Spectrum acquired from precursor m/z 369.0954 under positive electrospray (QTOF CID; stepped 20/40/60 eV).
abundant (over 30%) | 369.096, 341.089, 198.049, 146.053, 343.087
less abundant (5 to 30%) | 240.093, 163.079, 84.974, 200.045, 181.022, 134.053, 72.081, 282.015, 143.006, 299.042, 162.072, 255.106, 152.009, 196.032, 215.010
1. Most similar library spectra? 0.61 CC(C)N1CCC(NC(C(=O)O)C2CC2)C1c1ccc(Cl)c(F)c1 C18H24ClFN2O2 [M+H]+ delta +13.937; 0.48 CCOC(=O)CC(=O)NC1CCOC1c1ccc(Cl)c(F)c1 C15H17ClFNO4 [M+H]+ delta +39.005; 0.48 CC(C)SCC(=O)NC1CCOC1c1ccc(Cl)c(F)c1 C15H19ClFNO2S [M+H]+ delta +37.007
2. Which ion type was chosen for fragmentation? [M+H]+
3. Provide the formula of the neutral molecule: C16H18ClFN4OS
4. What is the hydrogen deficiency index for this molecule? 9
5. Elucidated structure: n1nscc1C(=O)NC1CCN(C(C)C)C1c1ccc(Cl)c(F)c1
